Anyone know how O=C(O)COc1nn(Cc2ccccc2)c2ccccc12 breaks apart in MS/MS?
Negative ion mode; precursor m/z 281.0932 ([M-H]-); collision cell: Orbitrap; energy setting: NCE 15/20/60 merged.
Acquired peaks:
dominant (30-100%): [132.0323 223.0866]
intermediate (5-30%): [145.0399 159.0555 208.0758 237.1021 281.0920]
minor (0-5%): [146.0479 177.0661 207.0680 219.0919]
